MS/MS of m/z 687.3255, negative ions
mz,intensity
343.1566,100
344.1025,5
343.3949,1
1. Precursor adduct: [2M-H]-
2. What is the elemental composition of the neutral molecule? C15H22F2N4O3
3. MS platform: Bruker timsTOF Pro 2
4. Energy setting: 20 eV
5. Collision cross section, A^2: 258.3
